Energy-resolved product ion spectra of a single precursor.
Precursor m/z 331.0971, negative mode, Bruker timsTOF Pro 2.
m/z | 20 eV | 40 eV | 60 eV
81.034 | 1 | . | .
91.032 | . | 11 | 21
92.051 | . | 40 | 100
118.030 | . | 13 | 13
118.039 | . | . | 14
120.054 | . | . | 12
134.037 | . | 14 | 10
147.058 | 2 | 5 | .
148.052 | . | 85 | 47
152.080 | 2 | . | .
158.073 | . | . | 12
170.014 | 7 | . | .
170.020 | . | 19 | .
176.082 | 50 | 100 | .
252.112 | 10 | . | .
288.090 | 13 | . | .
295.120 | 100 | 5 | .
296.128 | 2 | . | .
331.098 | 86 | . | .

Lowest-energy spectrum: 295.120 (C16H15N4O2-) on top. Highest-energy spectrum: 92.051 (C6H6N-) on top.
- What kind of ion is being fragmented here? [M-H]-
- Determine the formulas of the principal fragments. 295.120 C16H15N4O2-, 118.039 C6H4N3-, 118.030 C7H4NO-, 92.051 C6H6N-
- Anyone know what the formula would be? C16H17ClN4O2
- Proposed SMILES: c1(Cl)c(N2CCC(C(=O)Nc3ccccc3)CC2)cn[nH]c1=O
- Proper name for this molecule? 1-(5-chloro-6-oxo-1,6-dihydropyridazin-4-yl)-N-phenylpiperidine-4-carboxamide
